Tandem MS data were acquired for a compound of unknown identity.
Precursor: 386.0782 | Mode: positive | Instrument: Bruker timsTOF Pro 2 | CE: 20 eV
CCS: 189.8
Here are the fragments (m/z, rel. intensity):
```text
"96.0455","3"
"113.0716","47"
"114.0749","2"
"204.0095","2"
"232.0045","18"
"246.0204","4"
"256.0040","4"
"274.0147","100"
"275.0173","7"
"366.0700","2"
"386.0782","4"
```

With [M+H]+ as the ion type, we get M = 386.0782 - 1.0073 = 385.0709.
The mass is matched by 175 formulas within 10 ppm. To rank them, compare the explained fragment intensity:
C18H12FN3O6 -0.2 ppm, 99%
C16H14F3N3O3S +0.3 ppm, 99%
C12H13F2N9S2 +1.5 ppm, 99%
Equal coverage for C16H14F3N3O3S and C18H12FN3O6 in the MS/MS; the formula we report is C16H14F3N3O3S (+0.3 ppm, RDBE 10).
Proposed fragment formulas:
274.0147 C11H7F3NO2S+, loss of C5H8N2O
256.0040 C11H5F3NOS+, loss of C5H10N2O2
246.0204 C10H7F3NOS+, loss of C6H8N2O2
232.0045 C9H5F3NOS+, loss of C7H10N2O2
113.0716 C5H9N2O+, loss of C11H6F3NO2S
Assign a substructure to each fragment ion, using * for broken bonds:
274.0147 *C(=O)CC1Sc2ccc(C(F)(F)F)cc2NC1=O
246.0204 *CC1Sc2ccc(C(F)(F)F)cc2NC1=O
232.0045 *C1Sc2ccc(C(F)(F)F)cc2NC1=O
113.0716 *NCc1cc(C)no1
Output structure Cc1cc(CNC(=O)CC2Sc3ccc(C(F)(F)F)cc3NC2=O)on1, formula C16H14F3N3O3S.
Positional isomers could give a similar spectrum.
